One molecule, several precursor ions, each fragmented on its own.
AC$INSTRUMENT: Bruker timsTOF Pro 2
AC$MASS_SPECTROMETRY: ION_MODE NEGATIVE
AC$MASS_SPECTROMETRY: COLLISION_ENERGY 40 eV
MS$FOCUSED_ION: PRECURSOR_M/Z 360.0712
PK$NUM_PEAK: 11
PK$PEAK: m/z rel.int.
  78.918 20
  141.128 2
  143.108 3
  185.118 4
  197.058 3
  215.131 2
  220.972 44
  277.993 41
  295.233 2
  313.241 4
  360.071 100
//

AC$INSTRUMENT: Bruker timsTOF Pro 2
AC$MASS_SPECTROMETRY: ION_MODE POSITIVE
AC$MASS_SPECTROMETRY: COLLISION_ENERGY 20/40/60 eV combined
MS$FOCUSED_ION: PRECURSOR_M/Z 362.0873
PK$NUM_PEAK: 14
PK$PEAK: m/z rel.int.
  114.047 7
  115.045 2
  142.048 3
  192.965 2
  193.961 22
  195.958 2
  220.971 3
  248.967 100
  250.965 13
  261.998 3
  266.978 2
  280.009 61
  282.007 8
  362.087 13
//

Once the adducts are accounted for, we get 361.0785 from 360.0712 as [M-H]-; 361.0800 from 362.0873 as [M+H]+.
Q: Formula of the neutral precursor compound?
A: C17H20BrN3O
Q: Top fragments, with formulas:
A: from the [M+H]+ precursor, 280.009 C11H11BrN3O+; 248.967 C10H6BrN2O+
Q: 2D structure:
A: CN(C(=O)c1cc(-c2ccc(Br)cc2)[nH]n1)C1CCCCC1
